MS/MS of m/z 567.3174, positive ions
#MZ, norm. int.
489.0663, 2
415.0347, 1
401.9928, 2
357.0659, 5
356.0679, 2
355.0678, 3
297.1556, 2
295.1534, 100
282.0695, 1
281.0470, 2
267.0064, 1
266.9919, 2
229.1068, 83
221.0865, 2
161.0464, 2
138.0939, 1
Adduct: [2M+Na]+
Formula: C15H20N4O
Precursor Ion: C30H40N8NaO2+
Fragments: 295.1534 C15H20N4NaO+; 229.1068 C10H14N4NaO+
Smiles: O=C(C1CC2C=CC1C2)N1CCCC1Cn1ccnn1
Instrument: Bruker timsTOF Pro 2
Collision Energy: 20/40/60 eV combined
Ccs: 230.5
